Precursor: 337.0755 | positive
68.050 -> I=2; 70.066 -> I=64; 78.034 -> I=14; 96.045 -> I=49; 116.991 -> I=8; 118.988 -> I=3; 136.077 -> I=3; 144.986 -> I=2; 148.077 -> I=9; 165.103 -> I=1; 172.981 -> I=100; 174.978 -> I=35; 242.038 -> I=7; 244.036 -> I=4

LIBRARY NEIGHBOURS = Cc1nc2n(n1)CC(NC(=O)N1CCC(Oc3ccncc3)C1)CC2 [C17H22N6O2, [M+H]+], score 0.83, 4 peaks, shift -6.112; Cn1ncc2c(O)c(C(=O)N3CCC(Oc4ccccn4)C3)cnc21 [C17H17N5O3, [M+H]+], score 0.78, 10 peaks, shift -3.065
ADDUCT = [M+H]+
CANDIDATE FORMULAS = C16H14ClFN2O3 (+1.6 ppm), C8H12F4N4O6 (-3.2 ppm), C13H18Cl2F4O (+3.4 ppm), C19H13ClN2O2 (+5.0 ppm), C10H9FN10OS (+5.0 ppm); 108 CHNOPSFCl formulas within 10 ppm
FORMULA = C16H14ClFN2O3
PRECURSOR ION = C16H15ClFN2O3+
FRAGMENTS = 172.981 C7H3ClFO2+; 78.034 C5H4N+; 70.066 C4H8N+
SMILES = O(c1ccccn1)C1CCN(C(=O)c2cc(F)cc(Cl)c2O)C1
INSTRUMENT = Bruker timsTOF Pro 2
COLLISION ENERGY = 40 eV
CCS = 170.6
